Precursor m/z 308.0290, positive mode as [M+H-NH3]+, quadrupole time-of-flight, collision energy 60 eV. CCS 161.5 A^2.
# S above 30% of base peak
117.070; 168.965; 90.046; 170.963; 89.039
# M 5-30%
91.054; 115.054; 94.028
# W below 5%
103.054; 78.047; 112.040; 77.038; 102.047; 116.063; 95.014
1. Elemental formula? C14H17BrN2O2
2. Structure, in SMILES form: CC(CNC(=O)C1CC1C(N)=O)c1ccc(Br)cc1
3. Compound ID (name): rac-(1R,2S)-N1-[2-(4-bromophenyl)propyl]cyclopropane-1,2-dicarboxamide
